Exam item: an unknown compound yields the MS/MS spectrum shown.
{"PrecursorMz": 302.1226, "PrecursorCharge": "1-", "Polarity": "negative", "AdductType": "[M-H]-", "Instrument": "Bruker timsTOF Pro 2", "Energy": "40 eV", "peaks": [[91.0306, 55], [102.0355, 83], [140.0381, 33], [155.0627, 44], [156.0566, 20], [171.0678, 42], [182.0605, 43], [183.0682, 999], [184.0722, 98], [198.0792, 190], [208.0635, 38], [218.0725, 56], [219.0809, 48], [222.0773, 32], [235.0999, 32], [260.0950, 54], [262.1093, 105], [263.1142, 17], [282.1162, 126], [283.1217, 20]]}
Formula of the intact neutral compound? C15H15F2N5. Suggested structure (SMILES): Cc1nnc2c3ccccc3c(NC3CCC(F)(F)C3)nn12.
